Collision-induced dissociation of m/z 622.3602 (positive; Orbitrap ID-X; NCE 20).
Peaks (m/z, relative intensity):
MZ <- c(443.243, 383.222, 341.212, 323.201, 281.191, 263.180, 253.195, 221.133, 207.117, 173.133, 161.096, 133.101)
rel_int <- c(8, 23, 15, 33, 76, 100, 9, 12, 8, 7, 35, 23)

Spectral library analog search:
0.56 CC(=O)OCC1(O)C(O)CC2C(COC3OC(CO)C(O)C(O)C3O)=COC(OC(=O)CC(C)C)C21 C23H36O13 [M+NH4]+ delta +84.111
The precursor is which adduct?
[M+NH4]+
Neutral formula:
C33H48O10
Q: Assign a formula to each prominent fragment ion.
443.243 C26H35O6+; 383.222 C24H31O4+; 341.212 C22H29O3+; 173.133 C13H17+; 161.096 C11H13O+; 133.101 C10H13+
Mass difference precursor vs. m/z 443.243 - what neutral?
C7H17NO4
Metabolite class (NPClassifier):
Terpenoids / Diterpenoids / Taxane diterpenoids
What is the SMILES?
C=C1C(OC(C)=O)CCC2(C)C(OC(C)=O)C(OC(C)=O)C3=C(C)CC(OC(=O)C(C)CC)C(C(OC(C)=O)C12)C3(C)C
